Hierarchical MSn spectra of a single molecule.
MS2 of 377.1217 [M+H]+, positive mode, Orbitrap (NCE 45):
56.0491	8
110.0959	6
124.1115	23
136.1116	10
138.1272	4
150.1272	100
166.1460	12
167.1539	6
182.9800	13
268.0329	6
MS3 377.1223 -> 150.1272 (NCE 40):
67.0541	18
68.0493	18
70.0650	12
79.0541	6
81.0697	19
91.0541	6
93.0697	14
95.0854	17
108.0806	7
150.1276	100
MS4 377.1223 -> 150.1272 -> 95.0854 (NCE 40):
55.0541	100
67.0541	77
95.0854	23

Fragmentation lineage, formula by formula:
C19H26BrN2O+ -(C9H10BrNO)-> C10H16N+ -(C3H5N)-> C7H11+
Give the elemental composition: C19H25BrN2O
Structural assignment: O=C(CCc1ccccc1Br)N1CC(N2CC3CCCC3C2)C1
